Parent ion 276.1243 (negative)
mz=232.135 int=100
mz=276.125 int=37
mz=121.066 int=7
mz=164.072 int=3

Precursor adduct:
[M-H]-
Which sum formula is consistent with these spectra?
C15H19NO4
Product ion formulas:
232.135 C14H18NO2-; 121.066 C8H9O-
Elucidated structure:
COCc1ccc(C(=O)N2CCCC(C(=O)O)C2)cc1
MS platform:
Bruker timsTOF Pro 2
CE:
20/40/60 eV combined
CCS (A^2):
172.2
